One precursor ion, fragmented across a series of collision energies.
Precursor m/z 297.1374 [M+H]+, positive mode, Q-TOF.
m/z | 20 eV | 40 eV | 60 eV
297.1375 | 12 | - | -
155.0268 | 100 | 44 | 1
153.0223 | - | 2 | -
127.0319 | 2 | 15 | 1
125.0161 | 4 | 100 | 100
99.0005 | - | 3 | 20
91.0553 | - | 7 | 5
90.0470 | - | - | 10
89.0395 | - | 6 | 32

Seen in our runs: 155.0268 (C8H8ClO+) tops the low-energy scan, 125.0161 (C7H6Cl+) tops the high-energy scan.
Fragments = 155.0268 C8H8ClO+, 127.0319 C7H8Cl+, 125.0161 C7H6Cl+, 99.0005 C5H4Cl+, 89.0395 C7H5+
Formula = C15H21ClN2O2
Smiles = COc1cccc(Cl)c1CNC1CCN(C(C)=O)CC1
